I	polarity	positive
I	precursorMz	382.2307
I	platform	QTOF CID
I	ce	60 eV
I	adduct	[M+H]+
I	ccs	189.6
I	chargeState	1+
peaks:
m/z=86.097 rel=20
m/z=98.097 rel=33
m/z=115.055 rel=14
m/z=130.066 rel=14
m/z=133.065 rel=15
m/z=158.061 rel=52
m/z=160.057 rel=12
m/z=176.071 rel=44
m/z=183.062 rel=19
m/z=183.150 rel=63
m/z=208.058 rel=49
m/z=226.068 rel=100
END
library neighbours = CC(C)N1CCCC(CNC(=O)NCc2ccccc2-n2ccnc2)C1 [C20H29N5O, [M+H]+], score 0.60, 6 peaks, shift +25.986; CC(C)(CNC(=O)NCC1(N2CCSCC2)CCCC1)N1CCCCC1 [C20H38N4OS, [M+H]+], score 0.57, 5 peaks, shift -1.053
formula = C20H29F2N3O2
fragments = 226.068 C11H10F2NO2+, 208.058 C11H8F2NO+, 183.150 C10H19N2O+, 176.071 C10H10NO2+, 98.097 C6H12N+
smiles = CC(CNC(=O)N1CCc2ccc(OC(F)F)cc2C1)CN1CCCCC1
